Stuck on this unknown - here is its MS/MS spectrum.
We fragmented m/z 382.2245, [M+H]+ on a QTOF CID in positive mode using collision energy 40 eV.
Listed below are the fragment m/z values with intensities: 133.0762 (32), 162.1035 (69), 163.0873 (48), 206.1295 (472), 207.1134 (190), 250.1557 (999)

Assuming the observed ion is [M+H]+, M is 382.2245 - 1.0073 = 381.2172 Da.
Taking C21H27N5O2 from the 36 candidates at 10 ppm (+2.0 ppm error, RDBE 11).
Diagnostic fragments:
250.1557 C13H20N3O2+, loss of C8H8N2
207.1134 C11H15N2O2+, loss of C10H13N3
206.1295 C11H16N3O+, loss of C10H12N2O
163.0873 C9H11N2O+, loss of C12H17N3O
162.1035 C9H12N3+, loss of C12H16N2O2
Interpreted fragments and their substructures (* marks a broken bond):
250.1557 *CCNC(=O)c1nn(CC)c2c1CC(C)OC2C
207.1134 *C(=O)c1nn(CC)c2c1CC(C)OC2C
162.1035 *NCCn1c(*)nc2ccccc21
Hence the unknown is CCn1nc(C(=O)NCCn2c(C)nc3ccccc32)c2c1C(C)OC(C)C2, corresponding to C21H27N5O2.
